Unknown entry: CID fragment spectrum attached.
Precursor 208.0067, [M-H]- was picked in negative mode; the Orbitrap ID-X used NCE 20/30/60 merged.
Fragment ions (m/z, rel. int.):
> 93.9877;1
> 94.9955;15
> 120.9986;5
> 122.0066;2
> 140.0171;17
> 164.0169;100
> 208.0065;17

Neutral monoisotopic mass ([M-H]-): 208.0067 + 1.0073 = 209.0140 Da
Considering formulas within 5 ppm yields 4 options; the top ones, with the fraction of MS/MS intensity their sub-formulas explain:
C6H5F2NO5 +1.9 ppm, 0%
C7H9F2NS2 -2.3 ppm, 17%
C9H7NO3S -3.3 ppm, 100%
C7HF2N5O -4.5 ppm, 0%
The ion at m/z 164.0169 discriminates the candidates: C9H7NO3S gives C8H6NOS-, while C7H9F2NS2 offers no subformula.
The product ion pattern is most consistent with C9H7NO3S (mass error -3.3 ppm, RDBE 7).
Explaining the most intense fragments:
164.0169 C8H6NOS-, loss of carbon dioxide (CO2)
140.0171 C6H6NOS-, loss of C3O2
120.9986 C6H3NS-, loss of C3H3O3
Possible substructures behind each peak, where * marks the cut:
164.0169 *c1ccc2c(c1)NC(=O)CS2
Solution: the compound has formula C9H7NO3S and SMILES O=C(O)c1ccc2c(c1)NC(=O)CS2.
